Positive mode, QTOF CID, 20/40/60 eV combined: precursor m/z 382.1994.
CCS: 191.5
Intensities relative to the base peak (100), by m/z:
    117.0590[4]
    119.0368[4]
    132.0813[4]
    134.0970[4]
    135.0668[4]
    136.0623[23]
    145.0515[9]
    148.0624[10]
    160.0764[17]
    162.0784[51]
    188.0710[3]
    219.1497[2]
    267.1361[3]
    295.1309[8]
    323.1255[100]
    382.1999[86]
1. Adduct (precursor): [M+H]+
2. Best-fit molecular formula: C19H23N7O2
3. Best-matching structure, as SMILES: Cc1ccc(NC(=O)C(C)n2cnc3c(N)ncnc32)cc1C(=O)NC(C)C
4. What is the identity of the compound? 5-[2-(6-amino-9H-purin-9-yl)propanamido]-2-methyl-N-(propan-2-yl)benzamide
